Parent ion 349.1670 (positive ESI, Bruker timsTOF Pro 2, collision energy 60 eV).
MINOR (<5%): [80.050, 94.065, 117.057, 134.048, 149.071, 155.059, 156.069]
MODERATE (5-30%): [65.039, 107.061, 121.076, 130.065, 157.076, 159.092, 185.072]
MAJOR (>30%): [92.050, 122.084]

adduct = [M+H]+
formula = C20H20N4O2
smiles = CC(=O)N(C)c1ccc(NC(=O)c2cccn2Cc2cccnc2)cc1
